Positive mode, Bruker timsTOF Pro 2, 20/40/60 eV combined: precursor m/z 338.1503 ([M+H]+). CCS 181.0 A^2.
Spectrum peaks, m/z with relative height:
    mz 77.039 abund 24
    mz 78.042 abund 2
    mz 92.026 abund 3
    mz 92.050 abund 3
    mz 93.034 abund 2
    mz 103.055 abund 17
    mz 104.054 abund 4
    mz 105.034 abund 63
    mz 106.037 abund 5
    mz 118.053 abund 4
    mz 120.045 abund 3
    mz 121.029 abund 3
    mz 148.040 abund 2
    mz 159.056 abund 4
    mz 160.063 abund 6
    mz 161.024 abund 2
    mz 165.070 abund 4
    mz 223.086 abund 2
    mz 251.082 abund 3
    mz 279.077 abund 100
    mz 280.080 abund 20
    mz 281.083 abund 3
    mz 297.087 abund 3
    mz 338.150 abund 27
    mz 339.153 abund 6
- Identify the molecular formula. C19H19N3O3
- What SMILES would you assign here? CCN(C)C(=O)c1cccc(OCc2nnc(-c3ccccc3)o2)c1
